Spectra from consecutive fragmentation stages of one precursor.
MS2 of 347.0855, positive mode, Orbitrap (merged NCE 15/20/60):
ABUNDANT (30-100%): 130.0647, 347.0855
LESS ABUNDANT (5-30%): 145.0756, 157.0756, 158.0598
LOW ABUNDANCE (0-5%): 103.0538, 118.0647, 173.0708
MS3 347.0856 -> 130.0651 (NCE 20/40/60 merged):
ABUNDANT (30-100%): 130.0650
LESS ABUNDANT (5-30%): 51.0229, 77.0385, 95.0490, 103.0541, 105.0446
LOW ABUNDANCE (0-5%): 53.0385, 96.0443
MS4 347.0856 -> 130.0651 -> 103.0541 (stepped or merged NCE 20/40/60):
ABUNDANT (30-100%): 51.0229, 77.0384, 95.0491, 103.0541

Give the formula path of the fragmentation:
C17H16FN2O3S+ -(C8H8FNO3S)-> C9H8N+ -(CHN)-> C8H7+
How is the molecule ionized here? [M+H]+. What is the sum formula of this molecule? C17H15FN2O3S. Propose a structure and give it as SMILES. c1ccnc(-c2ccco2)c1CNS(=O)(=O)c1ccc(F)cc1C.
